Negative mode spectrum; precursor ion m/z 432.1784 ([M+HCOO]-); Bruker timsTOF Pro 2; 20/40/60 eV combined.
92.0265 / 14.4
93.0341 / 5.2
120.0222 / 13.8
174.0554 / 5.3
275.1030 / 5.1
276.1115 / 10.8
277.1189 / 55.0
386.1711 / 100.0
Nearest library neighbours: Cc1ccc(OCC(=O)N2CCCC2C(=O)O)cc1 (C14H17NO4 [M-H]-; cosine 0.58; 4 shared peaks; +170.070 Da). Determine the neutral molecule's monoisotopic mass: 387.1794. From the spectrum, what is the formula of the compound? C20H25N3O5. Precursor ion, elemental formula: C21H26N3O7-. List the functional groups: amide, methoxy, carbamate, benzene ring, piperidine. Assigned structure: COC(=O)N1CCC(NC(=O)c2ccc(OCc3c(C)noc3C)cc2)CC1.
